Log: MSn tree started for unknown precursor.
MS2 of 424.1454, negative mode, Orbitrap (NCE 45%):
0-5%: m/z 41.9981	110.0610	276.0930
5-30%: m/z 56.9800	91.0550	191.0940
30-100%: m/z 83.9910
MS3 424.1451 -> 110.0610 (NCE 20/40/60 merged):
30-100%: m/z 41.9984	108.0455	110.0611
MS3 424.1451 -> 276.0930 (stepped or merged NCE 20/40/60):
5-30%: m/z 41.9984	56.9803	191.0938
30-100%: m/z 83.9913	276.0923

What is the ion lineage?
C21H22N5O3S- -(C15H14N4O2S)-> C6H8NO-
C21H22N5O3S- -(C9H8O2)-> C12H14N5OS-
- What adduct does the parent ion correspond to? [M-H]-
- Empirical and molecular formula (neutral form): C21H23N5O3S
- Please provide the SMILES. O=C(c1cncs1)N1CCC(Cc2cn(CCc3ccccc3)nn2)(C(=O)O)CC1
